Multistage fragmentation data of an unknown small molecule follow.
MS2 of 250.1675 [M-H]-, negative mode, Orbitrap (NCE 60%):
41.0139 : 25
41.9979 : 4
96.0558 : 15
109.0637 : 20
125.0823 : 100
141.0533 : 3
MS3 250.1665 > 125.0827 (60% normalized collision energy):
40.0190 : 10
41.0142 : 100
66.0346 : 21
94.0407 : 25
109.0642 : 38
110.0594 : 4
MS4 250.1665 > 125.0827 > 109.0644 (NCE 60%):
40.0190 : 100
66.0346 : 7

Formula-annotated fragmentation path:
C12H20N5O- -(C7H11NO)-> C5H9N4- -(H2N)-> C5H7N3-
What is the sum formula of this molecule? C12H21N5O. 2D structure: CCc1n[nH]c(CNC(=O)NC2(C)CCCC2)n1.
